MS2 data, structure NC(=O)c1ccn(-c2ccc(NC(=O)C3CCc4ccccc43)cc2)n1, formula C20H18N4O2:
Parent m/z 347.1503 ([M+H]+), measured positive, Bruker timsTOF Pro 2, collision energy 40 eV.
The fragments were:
Ion m/z    Height
=====================
115.055    6
117.070    100
131.061    3
141.046    4
157.064    3
158.072    14
186.067    10
187.051    5
330.124    89
Collision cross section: 195.4
